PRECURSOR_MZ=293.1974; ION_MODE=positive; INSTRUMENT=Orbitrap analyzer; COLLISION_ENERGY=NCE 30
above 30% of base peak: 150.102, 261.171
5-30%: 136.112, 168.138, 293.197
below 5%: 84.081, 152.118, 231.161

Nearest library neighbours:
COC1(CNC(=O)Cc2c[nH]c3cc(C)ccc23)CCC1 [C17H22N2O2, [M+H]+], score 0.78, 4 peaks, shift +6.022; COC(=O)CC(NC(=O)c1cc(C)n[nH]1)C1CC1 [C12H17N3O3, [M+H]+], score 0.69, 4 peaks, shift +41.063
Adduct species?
[M+H]+
Candidate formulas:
C15H24N4O2 (+0.7 ppm), C15H32OS2 (+2.3 ppm), C12H25FN4O3 (-3.2 ppm), C10H25ClN8 (+3.6 ppm), C13H29N2O3P (-5.0 ppm); 6 CHNOPSFCl formulas within 5 ppm
MolecularFormula:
C15H24N4O2
What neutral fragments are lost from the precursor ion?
CH4O (methanol) to 261.171
Do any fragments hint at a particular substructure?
84.081 = tetrahydropyridinium (piperidine type)
Putative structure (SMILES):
COC1CCCN(C2CCCN(c3cnn(C)c3)C2=O)C1
What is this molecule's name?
3-methoxy-1'-(1-methyl-1H-pyrazol-4-yl)-[1,3'-bipiperidin]-2'-one
